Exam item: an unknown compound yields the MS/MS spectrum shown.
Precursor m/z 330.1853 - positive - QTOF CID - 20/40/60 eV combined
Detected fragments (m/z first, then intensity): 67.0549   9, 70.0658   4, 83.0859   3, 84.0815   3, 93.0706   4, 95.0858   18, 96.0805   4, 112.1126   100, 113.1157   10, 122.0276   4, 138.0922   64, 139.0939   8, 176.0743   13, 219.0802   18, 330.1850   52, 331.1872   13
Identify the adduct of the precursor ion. [M+H]+
Assign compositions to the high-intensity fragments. 219.0802 C8H15N2O3S+; 176.0743 C7H14NO2S+; 138.0922 C8H12NO+; 112.1126 C7H14N+; 95.0858 C7H11+
Which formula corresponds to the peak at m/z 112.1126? C7H14N+
Which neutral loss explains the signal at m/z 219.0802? C7H13N
Which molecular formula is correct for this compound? C15H27N3O3S
SMILES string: C(=O)(NCC1CCN(S(C)(=O)=O)CC1)N1CCC(C=C)CC1
